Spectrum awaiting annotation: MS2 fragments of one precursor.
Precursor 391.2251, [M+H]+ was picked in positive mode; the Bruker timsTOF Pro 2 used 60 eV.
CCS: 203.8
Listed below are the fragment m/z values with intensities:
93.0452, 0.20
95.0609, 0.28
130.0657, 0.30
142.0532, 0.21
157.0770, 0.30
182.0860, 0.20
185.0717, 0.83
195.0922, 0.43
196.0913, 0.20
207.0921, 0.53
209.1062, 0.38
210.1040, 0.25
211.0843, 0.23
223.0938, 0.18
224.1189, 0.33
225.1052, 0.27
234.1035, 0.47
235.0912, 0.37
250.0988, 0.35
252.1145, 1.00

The [M+H]+ assignment implies a neutral mass of 391.2251 - 1.0073 = 390.2178 Da.
Mass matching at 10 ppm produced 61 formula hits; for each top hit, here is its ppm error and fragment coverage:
C19H27FN6O2 -0.3 ppm, 81%
C10H29F2N10O2P -0.6 ppm, 60%
C22H26N6O +2.6 ppm, 83%
C19H30N6OS -6.0 ppm, 63%
Since C22H26N6O explains more fragment intensity than any rival, it was chosen (+2.6 ppm, RDBE 13).
Main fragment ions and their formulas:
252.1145 C15H14N3O+, loss of C7H13N3
250.0988 C15H12N3O+, loss of C7H15N3
234.1035 C15H12N3+, loss of C7H15N3O
209.1062 C14H13N2+, loss of C8H14N4O
207.0921 C14H11N2+, loss of C8H16N4O
195.0922 C13H11N2+, loss of C9H16N4O
185.0717 C11H9N2O+, loss of C11H18N4
Candidate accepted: CCNC(=O)c1cn(-c2ccccc2)nc1C1CCCN(Cc2cncnc2)C1, C22H26N6O.
